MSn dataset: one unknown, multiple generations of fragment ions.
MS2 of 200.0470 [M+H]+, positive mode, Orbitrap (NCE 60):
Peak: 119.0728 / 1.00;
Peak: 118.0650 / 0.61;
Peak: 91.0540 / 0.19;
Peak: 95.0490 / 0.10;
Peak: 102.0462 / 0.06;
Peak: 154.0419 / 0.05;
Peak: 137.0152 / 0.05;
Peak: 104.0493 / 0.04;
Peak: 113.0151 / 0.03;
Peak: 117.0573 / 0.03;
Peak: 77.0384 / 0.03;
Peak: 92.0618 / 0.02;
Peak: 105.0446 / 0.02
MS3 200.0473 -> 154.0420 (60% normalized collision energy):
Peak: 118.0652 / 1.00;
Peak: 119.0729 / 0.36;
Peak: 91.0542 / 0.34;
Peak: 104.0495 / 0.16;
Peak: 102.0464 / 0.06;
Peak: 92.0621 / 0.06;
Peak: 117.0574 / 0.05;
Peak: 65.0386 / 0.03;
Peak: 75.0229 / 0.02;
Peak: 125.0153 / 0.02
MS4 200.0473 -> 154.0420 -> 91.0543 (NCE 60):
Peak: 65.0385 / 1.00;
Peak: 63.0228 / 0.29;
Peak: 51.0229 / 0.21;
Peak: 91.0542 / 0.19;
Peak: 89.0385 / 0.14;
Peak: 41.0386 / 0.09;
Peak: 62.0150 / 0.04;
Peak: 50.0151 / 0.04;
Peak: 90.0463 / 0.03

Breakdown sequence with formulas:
C9H11ClNO2+ -(CH2O2)-> C8H9ClN+ -(CH2ClN)-> C7H7+
1. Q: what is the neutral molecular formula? C9H10ClNO2
2. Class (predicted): Amino acids, peptides, and analogues
3. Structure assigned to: Fenclonine
4. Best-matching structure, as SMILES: OC(=O)C(N)Cc1ccc(Cl)cc1
